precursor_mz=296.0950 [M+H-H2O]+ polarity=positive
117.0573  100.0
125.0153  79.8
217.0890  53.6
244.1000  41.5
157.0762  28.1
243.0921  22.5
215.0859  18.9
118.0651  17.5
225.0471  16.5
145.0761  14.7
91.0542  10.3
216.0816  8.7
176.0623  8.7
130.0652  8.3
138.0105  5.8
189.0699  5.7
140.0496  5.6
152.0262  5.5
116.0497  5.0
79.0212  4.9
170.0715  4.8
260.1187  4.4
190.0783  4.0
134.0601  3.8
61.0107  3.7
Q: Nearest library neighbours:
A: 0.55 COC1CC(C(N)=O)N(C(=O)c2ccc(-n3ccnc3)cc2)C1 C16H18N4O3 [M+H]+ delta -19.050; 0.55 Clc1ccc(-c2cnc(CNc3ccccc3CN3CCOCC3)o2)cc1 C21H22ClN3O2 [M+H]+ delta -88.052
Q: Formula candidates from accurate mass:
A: C17H16ClN3O (+0.3 ppm), C9H17ClF5N3O (+0.8 ppm), C12H13F2N5O3 (-1.1 ppm); 23 CHNOPSFCl formulas within 5 ppm
Q: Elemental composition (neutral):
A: C17H16ClN3O
Q: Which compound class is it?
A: Diphenylmethanes
Q: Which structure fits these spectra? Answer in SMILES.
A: n1cc(-c2ccc(C(O)(CN)c3ccc(Cl)cc3)cc2)c[nH]1
Q: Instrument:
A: Orbitrap ID-X
Q: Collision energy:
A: NCE 60%
